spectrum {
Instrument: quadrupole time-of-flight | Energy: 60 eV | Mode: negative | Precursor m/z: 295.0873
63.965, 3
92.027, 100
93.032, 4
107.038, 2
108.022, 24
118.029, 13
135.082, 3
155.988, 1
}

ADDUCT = [M-H]-
NEUTRAL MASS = 296.0943
PRECURSOR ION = C12H15N4O3S-
FORMULA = C12H16N4O3S
RDBE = 7
GROUPS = sulfonamide; benzene ring
SMILES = Cc1nn[nH]c1NS(=O)(=O)c1ccc(OC(C)C)cc1
